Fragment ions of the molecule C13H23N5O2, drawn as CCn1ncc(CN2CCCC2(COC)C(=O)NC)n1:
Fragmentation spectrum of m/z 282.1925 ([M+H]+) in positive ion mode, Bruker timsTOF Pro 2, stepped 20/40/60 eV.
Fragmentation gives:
82.041 11 C3H4N3+
98.061 8 C5H8NO+
110.072 40 C5H8N3+
113.084 7
191.130 4 C10H15N4+
193.146 4 C10H17N4+
219.125 2 C11H15N4O+
223.157 100 C11H19N4O+
250.167 11 C12H20N5O+
282.193 13 C13H24N5O2+
